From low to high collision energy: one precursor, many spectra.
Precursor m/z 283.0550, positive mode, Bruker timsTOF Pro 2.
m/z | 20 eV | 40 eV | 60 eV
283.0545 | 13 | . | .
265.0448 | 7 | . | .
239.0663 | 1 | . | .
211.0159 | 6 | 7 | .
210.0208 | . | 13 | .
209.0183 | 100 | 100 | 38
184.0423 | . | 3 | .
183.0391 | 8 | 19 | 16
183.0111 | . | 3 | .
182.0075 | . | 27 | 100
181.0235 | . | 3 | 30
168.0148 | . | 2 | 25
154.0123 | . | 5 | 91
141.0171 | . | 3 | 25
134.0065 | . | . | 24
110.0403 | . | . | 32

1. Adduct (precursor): [M+H]+
2. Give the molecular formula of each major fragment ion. 209.0183 C9H6FN2OS+, 183.0391 C8H8FN2S+, 181.0235 C8H6FN2S+, 154.0123 C7H5FNS+
3. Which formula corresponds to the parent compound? C12H11FN2O3S
4. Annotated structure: Cc1c(F)ccc2sc(NC(=O)C(C)C(=O)O)nc12
